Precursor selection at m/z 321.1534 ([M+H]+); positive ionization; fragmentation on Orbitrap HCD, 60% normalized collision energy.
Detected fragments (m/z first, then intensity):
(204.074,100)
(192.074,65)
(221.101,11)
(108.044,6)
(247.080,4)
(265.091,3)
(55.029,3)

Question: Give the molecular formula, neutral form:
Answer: C13H19F3N4O2
Question: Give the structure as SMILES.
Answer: n1nc2n(c1CNC(=O)OC(C)(C)C)CC(C(F)(F)F)CC2
